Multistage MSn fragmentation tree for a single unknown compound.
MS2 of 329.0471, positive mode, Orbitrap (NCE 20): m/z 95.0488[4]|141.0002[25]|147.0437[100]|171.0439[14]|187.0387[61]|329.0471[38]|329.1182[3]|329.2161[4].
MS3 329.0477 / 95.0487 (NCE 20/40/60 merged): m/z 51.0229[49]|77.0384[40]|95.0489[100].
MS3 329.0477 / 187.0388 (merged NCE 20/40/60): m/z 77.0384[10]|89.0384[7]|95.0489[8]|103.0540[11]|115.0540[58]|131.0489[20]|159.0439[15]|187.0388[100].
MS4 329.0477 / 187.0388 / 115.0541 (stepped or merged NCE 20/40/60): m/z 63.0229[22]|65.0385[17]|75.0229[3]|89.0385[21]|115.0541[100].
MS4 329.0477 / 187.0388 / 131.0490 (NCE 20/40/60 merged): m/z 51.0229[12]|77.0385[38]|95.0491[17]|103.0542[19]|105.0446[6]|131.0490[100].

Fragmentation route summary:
C17H13O5S+, minus C6H6O2S gives C11H7O3+, minus C2O2 gives C9H7O+
1. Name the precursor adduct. [M+H]+
2. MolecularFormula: C17H12O5S
3. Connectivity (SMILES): O=C(CS(=O)(=O)c1ccccc1)c1cc2ccccc2oc1=O
